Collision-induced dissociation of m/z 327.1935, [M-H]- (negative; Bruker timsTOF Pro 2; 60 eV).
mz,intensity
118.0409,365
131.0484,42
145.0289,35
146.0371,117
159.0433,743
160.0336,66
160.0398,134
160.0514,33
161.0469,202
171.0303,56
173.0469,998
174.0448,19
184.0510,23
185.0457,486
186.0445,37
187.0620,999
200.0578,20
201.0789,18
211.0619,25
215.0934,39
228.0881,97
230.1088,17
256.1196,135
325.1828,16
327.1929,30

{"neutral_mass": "328.2012", "precursor_ion": "C17H23N6O-", "fragments": "256.1196 C13H14N5O-; 187.0620 C9H7N4O-; 185.0457 C9H5N4O-; 173.0469 C8H5N4O-; 161.0469 C7H5N4O-; 160.0398 C7H4N4O-; 146.0371 C7H4N3O-; 118.0409 C6H4N3-", "formula": "C17H24N6O", "rdbe": "9", "smiles": "CN1CCCC(N2CCN(c3nccc4c(=O)[nH]cnc34)CC2)C1"}
